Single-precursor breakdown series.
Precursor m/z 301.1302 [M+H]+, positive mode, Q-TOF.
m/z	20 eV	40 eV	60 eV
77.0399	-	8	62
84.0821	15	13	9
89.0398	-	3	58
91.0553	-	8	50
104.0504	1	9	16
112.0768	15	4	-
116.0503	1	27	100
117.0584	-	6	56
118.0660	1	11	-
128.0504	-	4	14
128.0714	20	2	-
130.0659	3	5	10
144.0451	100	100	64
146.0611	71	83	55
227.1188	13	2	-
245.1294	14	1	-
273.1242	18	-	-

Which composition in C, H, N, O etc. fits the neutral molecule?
C15H16N4O3
Any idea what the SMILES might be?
CC1(C(=O)O)CCN(C(=O)c2cn(-c3ccccc3)nn2)C1
